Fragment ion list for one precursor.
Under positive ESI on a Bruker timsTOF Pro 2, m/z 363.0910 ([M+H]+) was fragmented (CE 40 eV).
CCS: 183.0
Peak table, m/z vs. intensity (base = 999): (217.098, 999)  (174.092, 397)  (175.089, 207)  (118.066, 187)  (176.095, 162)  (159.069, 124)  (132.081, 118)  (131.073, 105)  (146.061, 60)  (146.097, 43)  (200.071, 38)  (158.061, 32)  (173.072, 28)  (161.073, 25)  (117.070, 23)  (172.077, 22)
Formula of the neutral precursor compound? C18H16ClFN2O3. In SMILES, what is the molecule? NC(=O)c1cccc2c1CCCN2C(=O)COc1ccc(F)cc1Cl.
